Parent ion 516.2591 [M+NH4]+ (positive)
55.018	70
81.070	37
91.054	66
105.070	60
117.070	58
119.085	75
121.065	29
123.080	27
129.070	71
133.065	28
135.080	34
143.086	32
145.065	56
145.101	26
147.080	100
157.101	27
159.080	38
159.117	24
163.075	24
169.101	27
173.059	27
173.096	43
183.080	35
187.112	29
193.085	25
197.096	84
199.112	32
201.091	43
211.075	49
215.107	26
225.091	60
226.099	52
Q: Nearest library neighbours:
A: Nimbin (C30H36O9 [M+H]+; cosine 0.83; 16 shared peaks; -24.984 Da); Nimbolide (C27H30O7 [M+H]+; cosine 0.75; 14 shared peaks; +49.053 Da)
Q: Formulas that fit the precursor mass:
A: C28H34O8 (-0.2 ppm), C21H37ClF2N4O3S (+2.0 ppm), C27H37F3OS2 (+3.0 ppm), C20H32FN8O4P (-3.1 ppm); 134 CHNOPSFCl formulas within 5 ppm
Q: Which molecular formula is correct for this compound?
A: C28H34O8
Q: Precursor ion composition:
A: C28H38NO8+
Q: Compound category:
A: Triterpenoids
Q: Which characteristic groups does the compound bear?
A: ester, ketone, alcohol, methoxy, furan
Q: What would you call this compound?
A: Deacetylnimbin
Q: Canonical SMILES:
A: COC(=O)CC1C2(C)C3=C(C)C(c4ccoc4)CC3OC2C(O)C2C(C)(C(=O)OC)C=CC(=O)C21C
Q: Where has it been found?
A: Azadirachta indica
Q: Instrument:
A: Orbitrap ID-X
Q: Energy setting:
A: 60% (normalized)
